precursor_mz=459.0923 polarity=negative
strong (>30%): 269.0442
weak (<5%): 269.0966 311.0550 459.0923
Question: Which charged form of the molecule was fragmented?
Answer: [M-H]-
Question: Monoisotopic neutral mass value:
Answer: 460.1006
Question: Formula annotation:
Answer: C22H20O11
Question: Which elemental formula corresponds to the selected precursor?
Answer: C22H19O11-
Question: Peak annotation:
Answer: 269.0442 C15H9O5-
Question: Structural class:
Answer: Flavonoids
Question: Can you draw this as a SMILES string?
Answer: COC(=O)C1OC(Oc2cc3oc(-c4ccccc4)cc(=O)c3c(O)c2O)C(O)C(O)C1O
Question: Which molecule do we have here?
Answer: Baicalin methyl ester
Question: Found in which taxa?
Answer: Scutellaria baicalensis
Question: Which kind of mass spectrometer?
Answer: Orbitrap ID-X
Question: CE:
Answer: NCE 15
